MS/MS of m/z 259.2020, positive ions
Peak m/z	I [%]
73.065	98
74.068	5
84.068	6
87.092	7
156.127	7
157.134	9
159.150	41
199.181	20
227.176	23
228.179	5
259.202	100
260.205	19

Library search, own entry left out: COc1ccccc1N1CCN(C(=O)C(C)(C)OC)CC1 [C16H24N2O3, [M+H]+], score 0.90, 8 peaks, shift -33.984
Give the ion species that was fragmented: [M+H]+
If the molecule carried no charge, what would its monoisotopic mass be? 258.1943
Formula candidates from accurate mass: C13H26N2O3 (+1.5 ppm), C11H23FN6 (-8.1 ppm)
Write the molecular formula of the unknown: C13H26N2O3
Identify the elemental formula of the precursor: C13H27N2O3+
Which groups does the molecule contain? amide, alcohol, methoxy, tertiary amine, piperazine
Suggested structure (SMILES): CCC(CO)N1CCN(C(=O)C(C)(C)OC)CC1
What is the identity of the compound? 1-[4-(1-hydroxybutan-2-yl)piperazin-1-yl]-2-methoxy-2-methylpropan-1-one
Instrument: Bruker timsTOF Pro 2
Collision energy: stepped 20/40/60 eV
CCS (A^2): 163.5
